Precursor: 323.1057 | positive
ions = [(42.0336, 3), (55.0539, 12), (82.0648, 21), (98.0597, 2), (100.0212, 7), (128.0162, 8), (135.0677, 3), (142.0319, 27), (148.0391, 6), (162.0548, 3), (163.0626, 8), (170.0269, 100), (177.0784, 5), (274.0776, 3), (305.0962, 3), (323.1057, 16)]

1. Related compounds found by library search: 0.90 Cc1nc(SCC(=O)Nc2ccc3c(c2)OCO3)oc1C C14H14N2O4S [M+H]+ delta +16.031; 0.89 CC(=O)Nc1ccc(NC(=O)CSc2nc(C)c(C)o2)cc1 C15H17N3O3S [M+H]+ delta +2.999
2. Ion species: [M+H]+
3. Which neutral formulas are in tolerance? C15H18N2O4S (-0.9 ppm), C15H24ClFS2 (-2.4 ppm), C15H15F5O2 (-2.5 ppm), C10H21F2O7P (-2.7 ppm), C16H19FN2S2 (+3.3 ppm); 36 CHNOPSFCl formulas within 5 ppm
4. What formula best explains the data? C15H18N2O4S
5. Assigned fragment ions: 170.0269 C7H8NO2S+; 163.0626 C9H9NO2+; 142.0319 C6H8NOS+
6. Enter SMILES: COc1ccc(NC(=O)CSc2nc(C)c(C)o2)cc1OC
7. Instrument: Orbitrap ID-X
8. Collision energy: merged NCE 20/30/60
